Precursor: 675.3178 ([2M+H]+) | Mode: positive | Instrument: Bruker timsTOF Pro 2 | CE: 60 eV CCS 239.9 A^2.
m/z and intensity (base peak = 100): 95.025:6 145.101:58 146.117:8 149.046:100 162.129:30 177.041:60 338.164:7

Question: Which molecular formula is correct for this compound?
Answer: C18H19N5O2
Question: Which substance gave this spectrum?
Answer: 5-{2-[2-(2-methylphenyl)pyrrolidin-1-yl]-2-oxoethyl}-4H,5H-pyrazolo[1,5-d][1,2,4]triazin-4-one
Question: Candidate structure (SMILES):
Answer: Cc1ccccc1C1CCCN1C(=O)Cn1ncn2nccc2c1=O
